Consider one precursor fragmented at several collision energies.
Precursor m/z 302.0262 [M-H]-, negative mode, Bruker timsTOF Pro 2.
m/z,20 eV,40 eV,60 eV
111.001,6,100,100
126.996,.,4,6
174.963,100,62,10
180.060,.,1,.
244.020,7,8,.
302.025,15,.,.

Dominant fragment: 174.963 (C6H4ClO2S-) at low energy, 111.001 (C6H4Cl-) at high energy.
Label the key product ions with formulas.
174.963 C6H4ClO2S-, 111.001 C6H4Cl-
Which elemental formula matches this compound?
C12H14ClNO4S
Molecular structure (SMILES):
O=C(O)CN(CC1CC1)S(=O)(=O)c1ccc(Cl)cc1
